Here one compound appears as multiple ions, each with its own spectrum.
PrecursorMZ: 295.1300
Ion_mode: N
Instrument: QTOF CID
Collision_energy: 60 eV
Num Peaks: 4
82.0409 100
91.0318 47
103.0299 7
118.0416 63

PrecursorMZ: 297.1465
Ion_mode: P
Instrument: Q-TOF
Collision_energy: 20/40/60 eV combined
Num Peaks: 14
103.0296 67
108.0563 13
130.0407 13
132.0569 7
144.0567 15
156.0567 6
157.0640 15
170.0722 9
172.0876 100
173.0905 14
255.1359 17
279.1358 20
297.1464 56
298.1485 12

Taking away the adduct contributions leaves 296.1373 from 295.1300 as [M-H]-, 296.1392 from 297.1465 as [M+H]+.
Neutral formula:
C15H16N6O
Determine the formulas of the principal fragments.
from the [M+H]+ precursor, 279.1358 C15H15N6+; 255.1359 C13H15N6+; 172.0876 C10H10N3+; 144.0567 C8H6N3+; 103.0296 C6H3N2+
What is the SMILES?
CC(=O)Nc1ccn(C2CCN(c3cccc(C#N)n3)C2)n1
